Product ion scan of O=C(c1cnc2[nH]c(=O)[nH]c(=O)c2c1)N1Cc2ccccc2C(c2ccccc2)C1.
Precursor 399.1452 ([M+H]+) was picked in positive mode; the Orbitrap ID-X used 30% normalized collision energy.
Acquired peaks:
91.0542	60	C7H7+
115.0542	44	C9H7+
178.0779	25	C14H10+
190.0247	999	C8H4N3O3+
193.1012	364	C15H13+
208.1122	82	C15H14N+
210.1279	115	C15H16N+
399.1447	24	C23H19N4O3+
